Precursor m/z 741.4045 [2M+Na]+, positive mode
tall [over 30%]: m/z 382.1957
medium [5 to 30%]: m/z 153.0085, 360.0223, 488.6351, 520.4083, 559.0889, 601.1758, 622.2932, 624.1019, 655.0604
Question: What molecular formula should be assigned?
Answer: C17H25N7O2
Question: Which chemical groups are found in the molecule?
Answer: urea, pyrazole, pyrimidine
Question: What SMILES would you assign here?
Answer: CCn1cc(C2OCCCC2NC(=O)Nc2cnc(N(C)C)nc2)cn1
Question: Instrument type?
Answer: Bruker timsTOF Pro 2
Question: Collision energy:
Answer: 20 eV
Question: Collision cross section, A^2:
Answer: 273.2
